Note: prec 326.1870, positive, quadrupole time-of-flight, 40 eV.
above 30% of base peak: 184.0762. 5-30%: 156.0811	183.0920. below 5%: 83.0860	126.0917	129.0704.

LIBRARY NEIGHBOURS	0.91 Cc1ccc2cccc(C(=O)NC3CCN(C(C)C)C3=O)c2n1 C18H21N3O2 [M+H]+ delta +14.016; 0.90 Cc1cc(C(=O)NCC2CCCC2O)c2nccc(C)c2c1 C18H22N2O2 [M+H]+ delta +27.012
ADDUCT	[M+H]+
CANDIDATE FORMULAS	C19H23N3O2 (+2.1 ppm), C14H21F2N7 (-9.0 ppm), C12H28N3O5P (+9.4 ppm); 27 CHNOPSFCl formulas within 10 ppm
FORMULA	C19H23N3O2
FRAGMENTS	184.0762 C12H10NO+; 183.0920 C12H11N2+; 156.0811 C11H10N+
RDBE	10
SMILES	Cc1cc(C(=O)NC2CCC(C(N)=O)CC2)c2nccc(C)c2c1
NAME	N-(4-carbamoylcyclohexyl)-4,6-dimethylquinoline-8-carboxamide
